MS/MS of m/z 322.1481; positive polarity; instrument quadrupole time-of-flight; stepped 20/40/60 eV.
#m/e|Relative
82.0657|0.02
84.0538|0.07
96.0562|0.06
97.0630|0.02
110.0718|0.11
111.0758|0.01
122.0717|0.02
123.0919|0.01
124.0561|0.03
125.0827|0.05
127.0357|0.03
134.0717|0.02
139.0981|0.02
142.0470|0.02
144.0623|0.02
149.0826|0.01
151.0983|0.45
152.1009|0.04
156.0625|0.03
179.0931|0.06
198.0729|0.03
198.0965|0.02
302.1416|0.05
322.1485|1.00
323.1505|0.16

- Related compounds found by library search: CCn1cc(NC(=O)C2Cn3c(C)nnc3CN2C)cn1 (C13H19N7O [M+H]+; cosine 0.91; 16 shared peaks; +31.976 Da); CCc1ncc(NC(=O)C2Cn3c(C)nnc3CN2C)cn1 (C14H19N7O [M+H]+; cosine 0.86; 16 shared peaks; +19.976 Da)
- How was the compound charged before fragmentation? [M+H]+
- Which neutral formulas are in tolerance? C14H24FNO4S (-0.6 ppm), C12H18F3N5O2 (-1.4 ppm), C15H17F2N5O (+2.2 ppm), C14H27NO3S2 (-7.5 ppm), C9H22ClF2N5O3 (+9.0 ppm); 31 CHNOPSFCl formulas within 10 ppm
- Best-fit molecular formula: C15H17F2N5O
- Looking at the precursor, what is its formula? C15H18F2N5O+
- Determine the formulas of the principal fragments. 302.1416 C15H17FN5O+; 179.0931 C8H11N4O+; 156.0625 C8H8F2N+; 151.0983 C7H11N4+; 125.0827 C5H9N4+; 124.0561 C7H7FN+; 110.0718 C5H8N3+; 96.0562 C4H6N3+
- What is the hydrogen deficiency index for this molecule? 9
- 2D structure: c12nnc(C)n1CC(C(=O)Nc1ccc(C(F)F)cc1)N(C)C2
